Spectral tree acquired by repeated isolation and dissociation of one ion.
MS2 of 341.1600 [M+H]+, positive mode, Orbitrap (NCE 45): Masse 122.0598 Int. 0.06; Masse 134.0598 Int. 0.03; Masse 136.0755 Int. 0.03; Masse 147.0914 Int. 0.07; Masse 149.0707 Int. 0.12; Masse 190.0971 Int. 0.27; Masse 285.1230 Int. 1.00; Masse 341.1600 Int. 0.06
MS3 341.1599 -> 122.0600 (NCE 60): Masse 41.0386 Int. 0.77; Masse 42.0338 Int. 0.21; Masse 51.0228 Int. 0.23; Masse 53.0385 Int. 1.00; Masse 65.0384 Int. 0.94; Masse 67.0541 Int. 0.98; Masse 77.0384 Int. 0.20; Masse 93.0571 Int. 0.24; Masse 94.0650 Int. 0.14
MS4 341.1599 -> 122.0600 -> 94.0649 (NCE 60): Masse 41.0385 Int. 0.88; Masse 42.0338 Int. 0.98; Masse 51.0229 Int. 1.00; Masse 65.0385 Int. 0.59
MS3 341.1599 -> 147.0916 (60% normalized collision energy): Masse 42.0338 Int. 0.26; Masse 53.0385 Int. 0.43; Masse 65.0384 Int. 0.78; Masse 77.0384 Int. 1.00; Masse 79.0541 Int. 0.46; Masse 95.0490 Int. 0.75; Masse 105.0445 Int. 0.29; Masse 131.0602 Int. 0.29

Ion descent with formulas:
C18H21N4O3+ -(C11H13N3O2)-> C7H8NO+ -(CO)-> C6H8N+
- Identify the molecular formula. C18H20N4O3
- Give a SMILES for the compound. COc1ccc(NC(=O)Cn2c(C)cc(-c3nnc(C)o3)c2C)cc1
